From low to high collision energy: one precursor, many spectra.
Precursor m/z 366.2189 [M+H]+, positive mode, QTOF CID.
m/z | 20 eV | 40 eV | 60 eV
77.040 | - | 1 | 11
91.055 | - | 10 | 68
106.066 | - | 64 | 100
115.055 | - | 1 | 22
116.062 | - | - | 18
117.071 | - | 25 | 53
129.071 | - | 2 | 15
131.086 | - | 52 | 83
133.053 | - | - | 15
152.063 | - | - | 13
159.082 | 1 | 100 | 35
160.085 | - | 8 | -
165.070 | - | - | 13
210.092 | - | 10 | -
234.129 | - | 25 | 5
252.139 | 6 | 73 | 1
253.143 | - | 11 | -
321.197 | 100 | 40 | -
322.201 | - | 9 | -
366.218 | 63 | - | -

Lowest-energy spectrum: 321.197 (C21H25N2O+) on top. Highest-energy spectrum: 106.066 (C7H8N+) on top.
What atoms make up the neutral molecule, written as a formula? C22H27N3O2
Resolved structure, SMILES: c1cc(CN2CCCC2C(N)=O)cc(NC(=O)CCCc2ccccc2)c1
